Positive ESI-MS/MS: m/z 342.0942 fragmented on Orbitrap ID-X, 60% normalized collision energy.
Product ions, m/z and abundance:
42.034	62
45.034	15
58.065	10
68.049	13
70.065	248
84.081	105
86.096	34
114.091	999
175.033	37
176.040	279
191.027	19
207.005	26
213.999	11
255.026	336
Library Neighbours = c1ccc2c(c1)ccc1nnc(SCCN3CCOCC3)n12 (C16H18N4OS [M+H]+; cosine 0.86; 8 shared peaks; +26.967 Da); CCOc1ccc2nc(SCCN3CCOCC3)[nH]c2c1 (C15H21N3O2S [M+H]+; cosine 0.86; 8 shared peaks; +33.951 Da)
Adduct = [M+H]+
Formula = C14H19N3O3S2
Fragments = 255.026 C10H11N2O2S2+; 176.040 C9H8N2S+; 114.091 C6H12NO+; 84.081 C5H10N+; 70.065 C4H8N+
Groups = sulfone, tertiary amine, benzene ring, morpholine, thiazole
Smiles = CS(=O)(=O)c1cccc2sc(NCCN3CCOCC3)nc12
